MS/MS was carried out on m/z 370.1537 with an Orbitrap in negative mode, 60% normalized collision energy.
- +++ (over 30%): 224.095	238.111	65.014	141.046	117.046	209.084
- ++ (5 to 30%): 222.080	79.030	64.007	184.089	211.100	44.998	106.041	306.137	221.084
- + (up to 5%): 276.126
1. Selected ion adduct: [M+HCOO]-
2. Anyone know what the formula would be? C17H19N5O2
3. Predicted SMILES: Cc1nc(NCC2(O)CCOC2)c2cnn(-c3ccccc3)c2n1
